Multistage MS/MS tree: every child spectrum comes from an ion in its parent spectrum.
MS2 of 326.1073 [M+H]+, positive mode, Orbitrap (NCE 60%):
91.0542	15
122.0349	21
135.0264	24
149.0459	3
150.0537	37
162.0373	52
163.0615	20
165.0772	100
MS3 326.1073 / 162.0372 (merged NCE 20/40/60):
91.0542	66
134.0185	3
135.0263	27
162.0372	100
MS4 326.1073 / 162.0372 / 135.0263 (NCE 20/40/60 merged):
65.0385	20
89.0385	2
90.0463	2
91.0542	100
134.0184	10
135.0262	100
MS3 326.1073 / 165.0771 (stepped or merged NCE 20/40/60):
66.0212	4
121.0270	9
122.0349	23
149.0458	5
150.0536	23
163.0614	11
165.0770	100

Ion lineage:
C16H16N5OS+, minus C7H8N4O gives C9H8NS+, minus CHN gives C8H7S+
C16H16N5OS+, minus C9H7NS gives C7H9N4O+
Q: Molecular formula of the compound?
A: C16H15N5OS
Q: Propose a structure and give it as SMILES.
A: CN(C)c1ncc(NC(=O)c2nc(-c3ccccc3)cs2)cn1
